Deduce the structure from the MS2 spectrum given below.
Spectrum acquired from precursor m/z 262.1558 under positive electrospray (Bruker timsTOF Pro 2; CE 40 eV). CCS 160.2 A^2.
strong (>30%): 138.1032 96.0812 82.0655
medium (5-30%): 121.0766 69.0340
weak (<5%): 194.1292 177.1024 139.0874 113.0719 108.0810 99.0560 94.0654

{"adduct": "[M+H]+", "formula": "C14H19N3O2", "smiles": "CCc1nnc(C23CCC2CCN3C(=O)C2CC2)o1"}
